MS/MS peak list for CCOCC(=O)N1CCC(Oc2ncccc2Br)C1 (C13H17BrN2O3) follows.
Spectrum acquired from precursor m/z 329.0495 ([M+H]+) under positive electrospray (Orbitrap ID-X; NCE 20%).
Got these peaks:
STRONG (above 30% of base peak): 84.0806, 128.1069, 156.1019 | MEDIUM (5-30%): 59.0491, 70.0650, 82.0650, 173.9551, 329.0497 | WEAK (below 5%): 98.0963, 182.0926
